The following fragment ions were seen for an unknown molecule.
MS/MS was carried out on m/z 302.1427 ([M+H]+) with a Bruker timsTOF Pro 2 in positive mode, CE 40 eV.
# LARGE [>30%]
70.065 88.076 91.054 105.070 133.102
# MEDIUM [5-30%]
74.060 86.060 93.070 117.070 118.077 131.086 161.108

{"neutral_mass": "301.1348", "precursor_ion": "C14H24NO4S+", "fragments": "133.102 C10H13+, 131.086 C10H11+, 118.077 C9H10+, 117.070 C9H9+, 88.076 C4H10NO+, 86.060 C4H8NO+, 74.060 C3H8NO+, 70.065 C4H8N+", "formula": "C14H23NO4S", "rdbe": "4", "groups": "alcohol, sulfonamide, benzene ring", "smiles": "N(CCO)(CCO)S(=O)(=O)c1ccc(C(C)(C)C)cc1"}
